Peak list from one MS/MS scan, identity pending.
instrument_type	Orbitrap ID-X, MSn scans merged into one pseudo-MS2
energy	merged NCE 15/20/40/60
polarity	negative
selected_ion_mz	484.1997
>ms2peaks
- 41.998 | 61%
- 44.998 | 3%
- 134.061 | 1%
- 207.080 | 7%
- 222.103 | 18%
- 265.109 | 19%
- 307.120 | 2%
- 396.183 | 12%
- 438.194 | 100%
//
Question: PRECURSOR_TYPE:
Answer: [M+HCOO]-
Question: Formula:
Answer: C26H25N5O2
Question: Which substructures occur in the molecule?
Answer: amide, benzene ring, pyridine, pyrazole
Question: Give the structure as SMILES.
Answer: CC(=O)N1CCC(NC(=O)c2cc(-c3ccccc3)nc3c2c(C)nn3C)c2ccccc21
